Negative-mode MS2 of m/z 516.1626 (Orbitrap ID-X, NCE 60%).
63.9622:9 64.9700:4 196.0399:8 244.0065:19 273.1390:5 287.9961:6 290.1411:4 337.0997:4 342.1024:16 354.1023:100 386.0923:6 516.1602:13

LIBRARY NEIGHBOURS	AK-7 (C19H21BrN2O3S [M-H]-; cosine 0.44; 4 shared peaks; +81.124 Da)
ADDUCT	[M-H]-
CANDIDATE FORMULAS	C25H31N3O5S2 (-1.2 ppm), C16H30F2N7O6PS (+2.9 ppm), C27H33Cl2N3OS (-4.4 ppm); 199 CHNOPSFCl formulas within 5 ppm
FORMULA	C25H31N3O5S2
FRAGMENTS	64.9700 HO2S-, 63.9622 O2S-
SMILES	O=S(=O)(NC1CCCCC1)c1ccc2c(c1)C(=NO)c1cc(S(=O)(=O)NC3CCCCC3)ccc1-2
NAME	FIN56
